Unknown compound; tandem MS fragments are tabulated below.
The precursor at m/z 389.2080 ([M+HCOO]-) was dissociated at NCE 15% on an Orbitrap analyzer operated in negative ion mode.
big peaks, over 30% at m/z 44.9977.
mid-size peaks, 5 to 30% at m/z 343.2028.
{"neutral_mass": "344.2100", "precursor_ion": "C21H29N2O5-", "formula": "C20H28N2O3", "smiles": "OC(COc1ccc2cc[nH]c2c1)CN1CCC2(CCOCC2)CC1"}
